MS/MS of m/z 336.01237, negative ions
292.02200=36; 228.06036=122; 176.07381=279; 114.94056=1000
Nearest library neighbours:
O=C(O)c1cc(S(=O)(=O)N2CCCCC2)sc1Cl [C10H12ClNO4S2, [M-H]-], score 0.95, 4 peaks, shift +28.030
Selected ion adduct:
[M-H]-
Q: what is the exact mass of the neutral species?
337.0209
Candidate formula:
C12H16ClNO4S2
Structure, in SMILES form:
CC1CC(C)CN(S(=O)(=O)c2cc(C(=O)O)c(Cl)s2)C1
Instrument:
Orbitrap ID-X
Which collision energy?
NCE 20%
